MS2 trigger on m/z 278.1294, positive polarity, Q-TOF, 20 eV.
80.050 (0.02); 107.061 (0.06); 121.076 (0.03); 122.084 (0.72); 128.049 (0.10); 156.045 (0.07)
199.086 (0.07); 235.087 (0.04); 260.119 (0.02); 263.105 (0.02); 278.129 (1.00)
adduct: [M+H]+
neutral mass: 277.1215
formula: C17H15N3O
fragments: 156.045 C10H6NO+; 128.049 C9H6N+; 122.084 C7H10N2+
groups: amide; benzene ring; pyridine
smiles: c1(C(=O)N(C)Cc2ccncc2)nccc2ccccc12
name: N-methyl-N-[(pyridin-4-yl)methyl]isoquinoline-1-carboxamide
